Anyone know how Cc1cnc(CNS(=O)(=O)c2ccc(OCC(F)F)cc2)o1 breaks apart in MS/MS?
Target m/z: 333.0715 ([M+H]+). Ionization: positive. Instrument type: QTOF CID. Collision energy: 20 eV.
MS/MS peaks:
MZ        Relative
-------------------
96.045    100
205.013   3
221.008   11
333.071   38
